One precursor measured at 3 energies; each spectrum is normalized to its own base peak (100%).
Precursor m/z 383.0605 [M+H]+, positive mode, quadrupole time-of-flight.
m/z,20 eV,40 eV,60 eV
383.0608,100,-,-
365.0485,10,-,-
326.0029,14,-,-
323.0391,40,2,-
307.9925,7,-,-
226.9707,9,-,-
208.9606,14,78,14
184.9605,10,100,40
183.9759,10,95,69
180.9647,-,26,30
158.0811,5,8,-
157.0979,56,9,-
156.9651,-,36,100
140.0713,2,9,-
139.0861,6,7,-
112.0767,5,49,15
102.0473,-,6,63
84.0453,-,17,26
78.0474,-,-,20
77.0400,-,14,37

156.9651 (C6H6Br+) becomes the base peak at high energy, while 383.0608 (C16H20BrN2O4+) holds that role at low energy.
Formula: C16H19BrN2O4
Name: 3-(3-bromophenyl)-3-[(1-ethyl-5-oxopyrrolidin-3-yl)formamido]propanoic acid
Smiles: c1(C(CC(=O)O)NC(=O)C2CC(=O)N(CC)C2)cccc(Br)c1
